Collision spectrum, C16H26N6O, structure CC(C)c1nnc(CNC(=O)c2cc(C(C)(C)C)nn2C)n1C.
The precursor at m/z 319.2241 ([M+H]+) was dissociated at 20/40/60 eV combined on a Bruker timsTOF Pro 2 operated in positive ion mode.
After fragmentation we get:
319.226	100%
194.130	3%
181.110	5%
165.103	53%
138.104	13%
126.103	5%
122.085	4%
121.077	4%
CCS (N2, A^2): 191.6
